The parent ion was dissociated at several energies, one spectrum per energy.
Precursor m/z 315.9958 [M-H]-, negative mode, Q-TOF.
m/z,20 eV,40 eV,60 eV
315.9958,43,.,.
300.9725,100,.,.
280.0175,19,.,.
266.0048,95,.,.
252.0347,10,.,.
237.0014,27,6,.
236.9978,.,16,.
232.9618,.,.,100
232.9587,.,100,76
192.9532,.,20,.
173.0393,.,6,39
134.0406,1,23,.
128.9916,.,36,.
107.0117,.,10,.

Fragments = 300.9725 C10H5ClFN3O3S-; 280.0175 C11H7FN3O3S-; 266.0048 C10H5FN3O3S-; 192.9532 C6H3ClFO2S-; 128.9916 C6H3ClF-
Formula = C11H9ClFN3O3S
Smiles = COc1cnc(NS(=O)(=O)c2ccc(F)cc2Cl)nc1
